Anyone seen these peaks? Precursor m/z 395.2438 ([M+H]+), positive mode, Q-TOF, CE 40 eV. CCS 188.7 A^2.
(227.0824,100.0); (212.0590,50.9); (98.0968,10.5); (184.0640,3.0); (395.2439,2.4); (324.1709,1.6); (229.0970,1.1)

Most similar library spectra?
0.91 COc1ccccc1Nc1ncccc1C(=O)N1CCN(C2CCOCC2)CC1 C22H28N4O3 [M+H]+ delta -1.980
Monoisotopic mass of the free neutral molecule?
394.2369
Which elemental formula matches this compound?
C23H30N4O2
Which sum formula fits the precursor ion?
C23H31N4O2+
Which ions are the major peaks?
227.0824 C13H11N2O2+, 212.0590 C12H8N2O2+, 98.0968 C6H12N+
Which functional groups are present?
amide; methoxy; tertiary amine; aniline nitrogen; benzene ring; pyridine; pyrrolidine
Inferred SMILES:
COc1ccccc1Nc1ncccc1C(=O)N1CCCC(N2CCCC2)CC1
